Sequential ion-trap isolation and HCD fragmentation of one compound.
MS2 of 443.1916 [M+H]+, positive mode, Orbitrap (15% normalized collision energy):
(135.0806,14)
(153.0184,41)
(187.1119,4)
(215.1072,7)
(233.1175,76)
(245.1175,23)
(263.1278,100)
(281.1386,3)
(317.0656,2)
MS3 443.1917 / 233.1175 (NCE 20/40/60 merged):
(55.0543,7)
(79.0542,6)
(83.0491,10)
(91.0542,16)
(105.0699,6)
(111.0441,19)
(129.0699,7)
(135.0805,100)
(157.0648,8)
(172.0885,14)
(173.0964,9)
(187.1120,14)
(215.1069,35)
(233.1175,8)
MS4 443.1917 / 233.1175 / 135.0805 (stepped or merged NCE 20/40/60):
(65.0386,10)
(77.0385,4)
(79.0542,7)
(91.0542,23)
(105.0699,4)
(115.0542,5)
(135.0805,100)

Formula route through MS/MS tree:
C21H31O10+, minus C7H14O7 gives C14H17O3+, minus C5H6O2 gives C9H11O+
Identify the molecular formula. C21H30O10. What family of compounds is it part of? Sesquiterpenoids. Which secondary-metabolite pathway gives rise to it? Terpenoids; Apocarotenoids. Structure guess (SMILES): CC(C=CC1(O)C(C)=CC(=O)CC1(C)COC1OC(CO)C(O)C(O)C1O)=CC(=O)O. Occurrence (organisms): Persea americana.
